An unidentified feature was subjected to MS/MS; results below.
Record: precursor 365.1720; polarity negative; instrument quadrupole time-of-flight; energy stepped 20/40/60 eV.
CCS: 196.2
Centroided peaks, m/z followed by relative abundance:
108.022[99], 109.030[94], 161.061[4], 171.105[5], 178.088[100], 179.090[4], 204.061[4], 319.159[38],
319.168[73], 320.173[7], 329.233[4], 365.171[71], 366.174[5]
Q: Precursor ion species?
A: [M+HCOO]-
Q: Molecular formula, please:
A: C17H24N2O4
Q: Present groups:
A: urea; benzene ring
Q: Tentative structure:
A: CCOC1CC(NC(=O)NCCC2COc3ccccc3O2)C1
